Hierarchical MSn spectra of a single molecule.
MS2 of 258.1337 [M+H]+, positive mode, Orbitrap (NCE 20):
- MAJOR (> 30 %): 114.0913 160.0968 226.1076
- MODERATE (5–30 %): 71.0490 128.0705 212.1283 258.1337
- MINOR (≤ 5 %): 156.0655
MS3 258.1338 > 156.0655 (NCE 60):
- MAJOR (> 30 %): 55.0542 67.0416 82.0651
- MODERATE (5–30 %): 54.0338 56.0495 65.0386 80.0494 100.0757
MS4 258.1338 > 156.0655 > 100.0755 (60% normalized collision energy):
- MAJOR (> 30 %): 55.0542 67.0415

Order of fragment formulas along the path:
C12H20NO5+ -(C5H10O2)-> C7H10NO3+ -(C2O2)-> C5H10NO+
formula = C12H19NO5
smiles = COCC1(C(=O)O)CCCN1C(=O)C1CCCO1
